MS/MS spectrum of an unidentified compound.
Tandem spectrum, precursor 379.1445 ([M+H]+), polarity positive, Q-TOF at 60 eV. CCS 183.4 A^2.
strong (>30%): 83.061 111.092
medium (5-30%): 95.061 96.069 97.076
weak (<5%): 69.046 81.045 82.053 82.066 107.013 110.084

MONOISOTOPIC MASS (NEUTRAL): 378.1362. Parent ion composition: C17H23N4O4S+. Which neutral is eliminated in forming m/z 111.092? C11H12N2O4S. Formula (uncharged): C17H22N4O4S. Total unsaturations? 9. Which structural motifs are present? tertiary amine; sulfonamide; benzene ring; piperazine; imidazole. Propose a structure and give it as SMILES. CCN1CCN(S(=O)(=O)c2cccc3c2OCCO3)CC1c1ncc[nH]1.
